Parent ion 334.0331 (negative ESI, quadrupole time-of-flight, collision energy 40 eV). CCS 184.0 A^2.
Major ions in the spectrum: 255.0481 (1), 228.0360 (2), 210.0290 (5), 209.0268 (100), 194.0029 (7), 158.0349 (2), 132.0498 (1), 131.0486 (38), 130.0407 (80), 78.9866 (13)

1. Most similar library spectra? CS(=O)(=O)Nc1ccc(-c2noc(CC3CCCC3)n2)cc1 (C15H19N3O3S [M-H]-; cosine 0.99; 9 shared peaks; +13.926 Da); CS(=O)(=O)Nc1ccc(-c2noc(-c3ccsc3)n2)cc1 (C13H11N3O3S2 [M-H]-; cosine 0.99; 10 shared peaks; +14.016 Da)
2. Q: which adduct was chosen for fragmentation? [M-H]-
3. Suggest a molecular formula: C14H13N3O3S2
4. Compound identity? N-{4-[5-(4-methylthiophen-3-yl)-1,2,4-oxadiazol-3-yl]phenyl}methanesulfonamide
5. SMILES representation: Cc1cscc1-c1nc(-c2ccc(NS(C)(=O)=O)cc2)no1
